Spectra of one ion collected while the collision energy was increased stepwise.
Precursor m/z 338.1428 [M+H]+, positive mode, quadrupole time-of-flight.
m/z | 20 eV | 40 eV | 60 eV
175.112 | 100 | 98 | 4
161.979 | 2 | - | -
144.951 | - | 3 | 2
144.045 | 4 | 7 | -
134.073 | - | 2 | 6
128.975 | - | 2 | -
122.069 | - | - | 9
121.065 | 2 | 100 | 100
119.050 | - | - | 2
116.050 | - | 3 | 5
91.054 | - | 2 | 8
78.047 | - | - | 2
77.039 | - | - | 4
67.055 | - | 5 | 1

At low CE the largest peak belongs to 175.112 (C12H15O+); by high CE, 121.065 (C8H9O+) is largest.
Formula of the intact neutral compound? C17H23NO4S. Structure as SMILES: COc1ccc(C2(C(=O)NC3CCS(=O)(=O)C3)CCCC2)cc1.
